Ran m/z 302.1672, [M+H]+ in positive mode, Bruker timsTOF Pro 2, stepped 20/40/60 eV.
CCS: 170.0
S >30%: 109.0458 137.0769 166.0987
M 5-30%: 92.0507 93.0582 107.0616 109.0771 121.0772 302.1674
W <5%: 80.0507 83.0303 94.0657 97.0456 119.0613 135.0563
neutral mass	301.1590
formula	C17H20FN3O
fragments	166.0987 C8H12N3O+; 137.0769 C9H10F+; 135.0563 C7H7N2O+; 109.0458 C7H6F+; 94.0657 C6H8N+
smiles	CC(C)(NCC(=O)NCc1cccnc1)c1cccc(F)c1
